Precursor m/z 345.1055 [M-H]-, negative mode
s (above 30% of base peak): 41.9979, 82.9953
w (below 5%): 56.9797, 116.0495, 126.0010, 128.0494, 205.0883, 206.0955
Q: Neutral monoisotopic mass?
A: 346.1140
Q: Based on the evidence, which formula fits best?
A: C21H18N2OS
Q: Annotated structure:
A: O=C(NCC(c1ccccc1)c1c[nH]c2ccccc12)c1cccs1
Q: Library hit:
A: N-[2-(1H-indol-3-yl)-2-phenylethyl]thiophene-2-carboxamide
Q: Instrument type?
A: Orbitrap ID-X
Q: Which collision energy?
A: 60% (normalized)
